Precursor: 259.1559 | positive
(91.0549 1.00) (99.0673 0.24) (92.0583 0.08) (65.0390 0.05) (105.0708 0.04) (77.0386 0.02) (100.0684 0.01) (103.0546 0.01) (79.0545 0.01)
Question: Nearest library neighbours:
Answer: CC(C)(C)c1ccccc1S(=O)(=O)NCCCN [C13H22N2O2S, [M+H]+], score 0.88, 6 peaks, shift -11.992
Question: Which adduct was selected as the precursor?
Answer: [M+H]+
Question: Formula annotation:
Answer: C14H18N4O
Question: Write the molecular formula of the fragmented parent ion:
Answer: C14H19N4O+
Question: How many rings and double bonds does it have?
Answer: 8
Question: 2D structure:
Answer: CC(C)C(C(=O)Nc1nncn1C)c1ccccc1
Question: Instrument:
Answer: Bruker timsTOF Pro 2
Question: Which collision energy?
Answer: 60 eV
Question: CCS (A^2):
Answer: 160.3
